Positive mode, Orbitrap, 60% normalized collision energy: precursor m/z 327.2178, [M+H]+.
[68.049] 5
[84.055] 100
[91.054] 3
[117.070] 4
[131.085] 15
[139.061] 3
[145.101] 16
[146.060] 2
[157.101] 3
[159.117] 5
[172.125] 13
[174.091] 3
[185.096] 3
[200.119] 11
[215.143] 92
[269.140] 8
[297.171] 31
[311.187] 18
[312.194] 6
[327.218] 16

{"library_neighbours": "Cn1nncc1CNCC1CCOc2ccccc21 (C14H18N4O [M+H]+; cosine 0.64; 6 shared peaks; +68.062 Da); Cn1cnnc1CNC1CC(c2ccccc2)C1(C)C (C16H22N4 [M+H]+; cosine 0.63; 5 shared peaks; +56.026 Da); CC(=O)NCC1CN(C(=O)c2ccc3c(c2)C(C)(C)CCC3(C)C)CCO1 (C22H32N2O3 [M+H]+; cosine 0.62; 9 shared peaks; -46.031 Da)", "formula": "C19H26N4O", "fragments": "311.187 C18H23N4O+, 297.171 C17H21N4O+, 215.143 C15H19O+, 145.101 C11H13+, 84.055 C3H6N3+", "groups": "amide, benzene ring", "smiles": "Cn1nncc1CNC(=O)c1ccc2c(c1)C(C)(C)CCC2(C)C"}
